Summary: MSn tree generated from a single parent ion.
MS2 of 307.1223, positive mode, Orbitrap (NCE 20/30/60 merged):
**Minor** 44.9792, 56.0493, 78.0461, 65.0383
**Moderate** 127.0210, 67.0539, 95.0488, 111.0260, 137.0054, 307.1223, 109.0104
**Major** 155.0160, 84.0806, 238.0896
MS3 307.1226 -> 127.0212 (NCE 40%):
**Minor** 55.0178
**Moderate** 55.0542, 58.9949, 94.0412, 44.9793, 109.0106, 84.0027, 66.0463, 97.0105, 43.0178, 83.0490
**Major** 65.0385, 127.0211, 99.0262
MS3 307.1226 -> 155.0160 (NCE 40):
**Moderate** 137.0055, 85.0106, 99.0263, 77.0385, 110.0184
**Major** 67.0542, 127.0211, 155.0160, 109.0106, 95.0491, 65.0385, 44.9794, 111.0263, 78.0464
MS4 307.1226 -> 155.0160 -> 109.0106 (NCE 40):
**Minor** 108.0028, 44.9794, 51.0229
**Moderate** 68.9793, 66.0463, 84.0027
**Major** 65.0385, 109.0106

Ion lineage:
C14H19N4O2S+ -(C8H12N4O)-> C6H7OS+
C14H19N4O2S+ -(C7H12N4)-> C7H7O2S+ -(CH2O2)-> C6H5S+
What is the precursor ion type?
[M+H]+
Which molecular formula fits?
C14H18N4O2S
Propose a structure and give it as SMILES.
Cc1sc(C(=O)O)cc1CN1CCCC(n2cncn2)C1
